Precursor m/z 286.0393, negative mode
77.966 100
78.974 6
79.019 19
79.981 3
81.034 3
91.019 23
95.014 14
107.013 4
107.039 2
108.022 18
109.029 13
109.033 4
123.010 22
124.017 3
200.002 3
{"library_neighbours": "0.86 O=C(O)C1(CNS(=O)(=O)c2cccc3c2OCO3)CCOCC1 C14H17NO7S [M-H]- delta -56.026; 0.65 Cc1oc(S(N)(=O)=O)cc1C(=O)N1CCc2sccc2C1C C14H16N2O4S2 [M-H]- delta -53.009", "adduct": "[M-H]-", "formula": "C11H13NO6S", "fragments": "109.029 C6H5O2-, 108.022 C6H4O2-, 91.019 C6H3O-, 79.019 C5H3O-, 77.966 NO2S-", "rdbe": "6", "smiles": "CC(CC(=O)O)NS(=O)(=O)c1cccc2c1OCO2", "name": "3-(1,3-dioxaindane-4-sulfonamido)butanoic acid", "instrument": "Bruker timsTOF Pro 2", "collision_energy": "60 eV", "ccs": "155.7"}
